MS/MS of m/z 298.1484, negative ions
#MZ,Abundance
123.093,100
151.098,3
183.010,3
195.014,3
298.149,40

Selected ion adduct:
[M-H]-
Neutral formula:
C13H19F2N5O
Can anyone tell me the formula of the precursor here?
C13H18F2N5O-
Compound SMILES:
O=C(NCCC1CC1(F)F)c1cnnn1C1CCNCC1
Instrument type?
Bruker timsTOF Pro 2
Energy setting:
20/40/60 eV combined
CCS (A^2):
180.6
